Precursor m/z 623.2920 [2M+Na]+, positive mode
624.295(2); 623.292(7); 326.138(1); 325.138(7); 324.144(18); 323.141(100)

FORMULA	C14H24N2O3S
RDBE	4
INSTRUMENT	Bruker timsTOF Pro 2
COLLISION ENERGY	20 eV
CCS	259.9
